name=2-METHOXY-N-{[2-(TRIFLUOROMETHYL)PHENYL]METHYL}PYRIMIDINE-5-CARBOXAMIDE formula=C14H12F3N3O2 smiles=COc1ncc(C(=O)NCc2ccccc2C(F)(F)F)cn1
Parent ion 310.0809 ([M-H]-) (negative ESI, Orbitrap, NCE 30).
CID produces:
strong (>30%): 95.0242 200.0312
medium (5-30%): 41.9979 68.9950 109.0398 134.0401 145.0258 180.0251 255.0431 270.0665 310.0786
weak (<5%): 250.0604
